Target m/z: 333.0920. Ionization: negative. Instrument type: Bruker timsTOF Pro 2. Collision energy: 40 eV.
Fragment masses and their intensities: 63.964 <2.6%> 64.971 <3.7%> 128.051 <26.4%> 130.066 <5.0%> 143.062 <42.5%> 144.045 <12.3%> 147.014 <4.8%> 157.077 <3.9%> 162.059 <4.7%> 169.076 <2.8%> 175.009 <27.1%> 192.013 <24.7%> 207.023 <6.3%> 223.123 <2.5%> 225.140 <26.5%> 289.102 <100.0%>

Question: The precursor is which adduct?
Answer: [M-H]-
Question: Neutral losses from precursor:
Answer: CO2 (carbon dioxide) to 289.102
Question: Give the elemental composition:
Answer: C16H18N2O4S
Question: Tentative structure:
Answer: O=C(O)CC1CCCCN1S(=O)(=O)c1cccc2cnccc12
